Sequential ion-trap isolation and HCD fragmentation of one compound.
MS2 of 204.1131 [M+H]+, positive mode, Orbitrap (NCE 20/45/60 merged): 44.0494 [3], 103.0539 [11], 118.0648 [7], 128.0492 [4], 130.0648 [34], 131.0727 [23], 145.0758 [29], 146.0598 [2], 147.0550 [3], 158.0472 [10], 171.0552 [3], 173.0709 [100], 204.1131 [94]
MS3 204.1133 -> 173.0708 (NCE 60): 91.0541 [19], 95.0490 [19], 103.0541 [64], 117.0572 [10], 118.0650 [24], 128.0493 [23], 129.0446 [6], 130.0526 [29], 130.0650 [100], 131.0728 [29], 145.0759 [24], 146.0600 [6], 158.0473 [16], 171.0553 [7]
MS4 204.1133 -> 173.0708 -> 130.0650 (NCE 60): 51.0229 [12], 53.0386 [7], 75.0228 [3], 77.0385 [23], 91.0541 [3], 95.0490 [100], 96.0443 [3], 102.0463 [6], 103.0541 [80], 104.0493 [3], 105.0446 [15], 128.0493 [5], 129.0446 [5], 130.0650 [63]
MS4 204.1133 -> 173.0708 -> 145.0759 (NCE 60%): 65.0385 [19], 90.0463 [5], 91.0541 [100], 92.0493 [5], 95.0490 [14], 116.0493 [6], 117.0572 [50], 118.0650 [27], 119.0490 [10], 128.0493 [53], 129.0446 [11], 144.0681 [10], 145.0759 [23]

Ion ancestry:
C11H14N3O+ -(CH5N)-> C10H9N2O+ -(CHNO)-> C9H8N+
C11H14N3O+ -(CH5N)-> C10H9N2O+ -(CO)-> C9H9N2+
formula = C11H13N3O
class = Benzimidazoles
smiles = CNC1Cc2cccc3[nH]c(=O)n(c23)C1
name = Sumanirole
